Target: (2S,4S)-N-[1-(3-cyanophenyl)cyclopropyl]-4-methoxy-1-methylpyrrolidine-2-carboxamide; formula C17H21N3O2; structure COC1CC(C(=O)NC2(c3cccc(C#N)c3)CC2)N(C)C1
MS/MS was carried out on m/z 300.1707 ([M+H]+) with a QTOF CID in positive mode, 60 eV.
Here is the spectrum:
   Product m/z     norm. int.
        67.042             12
        80.050              3
        82.065            100
       114.091              6
CCS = 174.3
